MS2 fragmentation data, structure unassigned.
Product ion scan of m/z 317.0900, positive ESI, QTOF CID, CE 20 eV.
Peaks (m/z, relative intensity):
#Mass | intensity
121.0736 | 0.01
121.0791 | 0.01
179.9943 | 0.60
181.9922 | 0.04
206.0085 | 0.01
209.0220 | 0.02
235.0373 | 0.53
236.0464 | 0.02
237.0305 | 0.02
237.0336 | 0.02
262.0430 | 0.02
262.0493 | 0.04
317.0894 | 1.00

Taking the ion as [M+H]+, the neutral mass is 317.0900 - 1.0073 = 316.0827 Da.
The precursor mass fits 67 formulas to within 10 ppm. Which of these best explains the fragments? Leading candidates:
C12H17N2O6P +1.0 ppm, 95%
C11H19ClF2N2O2S +1.1 ppm, 95%
C9H15F3N4O3S +3.3 ppm, 96%
C15H16N4S2 +3.4 ppm, 93%
Parsimony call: C15H16N4S2 (+3.4 ppm, RDBE 10) beats C9H15F3N4O3S, which covers the fragments equally but needs more heteroatom kinds.
Breaking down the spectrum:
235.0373 C11H11N2S2+, loss of C4H6N2
179.9943 C8H6NS2+, loss of C7H11N3
This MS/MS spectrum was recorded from Cc1cnn(C2CN(Cc3csc(-c4cccs4)n3)C2)c1, which has the formula C15H16N4S2.
